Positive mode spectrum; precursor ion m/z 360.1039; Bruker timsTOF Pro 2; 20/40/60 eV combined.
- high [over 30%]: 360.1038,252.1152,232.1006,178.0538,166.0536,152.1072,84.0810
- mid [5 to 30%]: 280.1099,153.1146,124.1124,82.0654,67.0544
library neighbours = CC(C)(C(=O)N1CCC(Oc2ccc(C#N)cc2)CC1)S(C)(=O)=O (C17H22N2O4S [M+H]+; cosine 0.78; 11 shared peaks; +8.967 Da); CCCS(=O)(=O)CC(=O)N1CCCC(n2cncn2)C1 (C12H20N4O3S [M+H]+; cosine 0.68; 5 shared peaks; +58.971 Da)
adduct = [M+H]+
formula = C16H22ClNO4S
fragments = 252.1152 C14H19ClNO+; 232.1006 C10H18NO3S+; 178.0538 C6H12NO3S+; 166.0536 C5H12NO3S+; 84.0810 C5H10N+
diagnostic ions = 84.0810 = tetrahydropyridinium (piperidine type)
groups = amide, sulfone, benzene ring, piperidine, aryl chloride
smiles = CC(C)(C(=O)N1CCC(Oc2ccccc2Cl)CC1)S(C)(=O)=O
